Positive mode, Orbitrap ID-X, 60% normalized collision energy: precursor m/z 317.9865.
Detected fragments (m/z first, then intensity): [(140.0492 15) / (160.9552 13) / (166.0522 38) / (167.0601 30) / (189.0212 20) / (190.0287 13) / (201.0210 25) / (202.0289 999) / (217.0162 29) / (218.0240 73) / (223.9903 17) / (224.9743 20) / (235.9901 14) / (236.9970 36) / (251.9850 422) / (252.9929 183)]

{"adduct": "[M+H]+", "precursor_ion": "C11H10Cl2N3O2S+", "formula": "C11H9Cl2N3O2S", "smiles": "NS(=O)(=O)c1cccnc1Nc1cccc(Cl)c1Cl"}
